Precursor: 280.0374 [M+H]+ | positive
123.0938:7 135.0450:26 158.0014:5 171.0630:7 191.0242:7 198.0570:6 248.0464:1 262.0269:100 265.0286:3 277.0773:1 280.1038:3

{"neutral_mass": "279.0298", "candidate_formulas": "C5H12Cl2FN5O3 (0.0 ppm), C13H10ClNO4 (+1.0 ppm), C11H6FN3O5 (+3.5 ppm), C8H10FN3O5S (-8.6 ppm); 44 CHNOPSFCl formulas within 10 ppm", "formula": "C13H10ClNO4", "fragments": "262.0269 C13H9ClNO3+, 198.0570 C12H8NO2+, 135.0450 C8H7O2+", "neutral_losses": "H2O (water) to 262.0269", "name": "3-{[(5-chlorofuran-2-yl)formamido]methyl}benzoic acid", "smiles": "O=C(O)c1cccc(CNC(=O)c2ccc(Cl)o2)c1", "instrument": "Bruker timsTOF Pro 2", "collision_energy": "20 eV", "ccs": "227.4"}
